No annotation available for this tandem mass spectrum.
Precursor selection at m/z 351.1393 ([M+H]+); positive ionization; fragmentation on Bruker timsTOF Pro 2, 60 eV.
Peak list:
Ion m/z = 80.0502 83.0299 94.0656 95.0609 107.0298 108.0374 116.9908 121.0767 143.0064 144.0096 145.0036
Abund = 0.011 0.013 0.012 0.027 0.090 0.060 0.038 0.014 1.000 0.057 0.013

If [M+H]+ is correct, the neutral compound is 351.1393 - 1.0073 = 350.1320 Da.
Formula: C17H20ClFN4O, +3.0 ppm, RDBE 9 (one of 81 candidates at 10 ppm).
Key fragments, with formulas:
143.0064 C7H5ClF+, loss of C10H16N4O
108.0374 C7H5F+, loss of C10H16ClN4O
107.0298 C7H4F+, loss of C10H17ClN4O
Correct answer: CNC(=O)C1CN(Cc2ccc(Cl)cc2F)CC1c1cnn(C)c1 with formula C17H20ClFN4O
